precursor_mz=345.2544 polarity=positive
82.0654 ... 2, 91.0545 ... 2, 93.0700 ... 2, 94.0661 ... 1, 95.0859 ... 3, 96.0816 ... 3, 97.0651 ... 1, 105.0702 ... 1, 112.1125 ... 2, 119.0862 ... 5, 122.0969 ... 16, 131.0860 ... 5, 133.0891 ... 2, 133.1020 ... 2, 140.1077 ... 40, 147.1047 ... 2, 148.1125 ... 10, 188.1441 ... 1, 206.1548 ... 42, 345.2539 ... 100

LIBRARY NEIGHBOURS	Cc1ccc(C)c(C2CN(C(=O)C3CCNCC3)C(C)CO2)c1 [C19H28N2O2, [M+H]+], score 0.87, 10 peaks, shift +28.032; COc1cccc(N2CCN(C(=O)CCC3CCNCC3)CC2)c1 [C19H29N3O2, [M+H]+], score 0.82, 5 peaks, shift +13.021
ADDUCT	[M+H]+
FORMULA	C21H32N2O2
PRECURSOR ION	C21H33N2O2+
SMILES	Cc1ccc(C)cc1C1CN(C(=O)CCC2CCNCC2)C(C)CO1
INSTRUMENT	Bruker timsTOF Pro 2
COLLISION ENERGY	stepped 20/40/60 eV
CCS	183.4
